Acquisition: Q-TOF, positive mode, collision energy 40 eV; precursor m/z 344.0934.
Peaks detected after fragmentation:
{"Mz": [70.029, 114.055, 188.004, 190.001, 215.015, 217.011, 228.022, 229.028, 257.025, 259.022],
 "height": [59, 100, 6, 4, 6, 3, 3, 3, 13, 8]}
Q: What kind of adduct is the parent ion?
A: [M+H]+
Q: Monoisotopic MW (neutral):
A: 343.0854
Q: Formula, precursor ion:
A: C15H20Cl2N3O2+
Q: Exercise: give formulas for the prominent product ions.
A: 257.025 C11H11Cl2N2O+; 215.015 C9H9Cl2N2+; 188.004 C8H8Cl2N+; 114.055 C5H8NO2+; 70.029 C3H4NO+
Q: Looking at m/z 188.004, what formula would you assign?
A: C8H8Cl2N+
Q: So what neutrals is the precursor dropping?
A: C4H9NO (morpholine) to 257.025
Q: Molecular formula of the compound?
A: C15H19Cl2N3O2
Q: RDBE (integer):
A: 7
Q: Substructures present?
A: aniline nitrogen; urea; benzene ring; piperazine; morpholine; aryl chloride
Q: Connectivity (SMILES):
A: O=C(N1CCOCC1)N1CCN(c2cc(Cl)ccc2Cl)CC1
